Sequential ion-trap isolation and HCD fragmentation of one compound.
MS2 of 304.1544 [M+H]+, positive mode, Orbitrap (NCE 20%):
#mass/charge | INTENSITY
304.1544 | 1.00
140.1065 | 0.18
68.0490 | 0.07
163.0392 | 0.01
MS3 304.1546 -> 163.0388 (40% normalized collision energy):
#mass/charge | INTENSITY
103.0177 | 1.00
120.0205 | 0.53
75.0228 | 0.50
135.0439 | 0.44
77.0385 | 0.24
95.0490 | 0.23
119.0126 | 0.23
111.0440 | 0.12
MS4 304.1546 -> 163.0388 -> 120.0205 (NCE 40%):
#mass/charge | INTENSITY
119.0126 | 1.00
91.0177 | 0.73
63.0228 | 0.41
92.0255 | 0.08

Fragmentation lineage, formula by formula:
C17H22NO4+ -(C8H15NO)-> C9H7O3+ -(C2H3O)-> C7H4O2+
Formula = C17H21NO4
Smiles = O(C)C1CC2CCC(C1)N2C(=O)c1ccc(C(=O)OC)cc1
